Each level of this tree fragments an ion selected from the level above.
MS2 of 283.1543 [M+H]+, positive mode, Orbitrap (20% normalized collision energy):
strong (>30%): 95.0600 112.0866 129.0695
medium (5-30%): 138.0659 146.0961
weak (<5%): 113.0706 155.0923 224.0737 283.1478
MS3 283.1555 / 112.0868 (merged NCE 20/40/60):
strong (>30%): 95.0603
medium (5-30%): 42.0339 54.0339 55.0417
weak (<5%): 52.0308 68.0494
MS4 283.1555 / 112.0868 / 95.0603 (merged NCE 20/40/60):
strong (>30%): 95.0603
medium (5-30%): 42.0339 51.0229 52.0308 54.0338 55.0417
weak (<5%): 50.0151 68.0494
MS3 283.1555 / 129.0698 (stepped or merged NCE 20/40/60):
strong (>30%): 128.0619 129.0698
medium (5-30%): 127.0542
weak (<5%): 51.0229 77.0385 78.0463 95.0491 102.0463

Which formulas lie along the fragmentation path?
C16H19N4O+, minus C11H9NO gives C5H10N3+, minus H3N gives C5H7N2+
C16H19N4O+, minus C6H10N4O gives C10H9+
Q: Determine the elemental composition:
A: C16H18N4O
Q: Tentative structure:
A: Cn1ccc(CNC(=O)N2C3CCC2c2ccccc23)n1
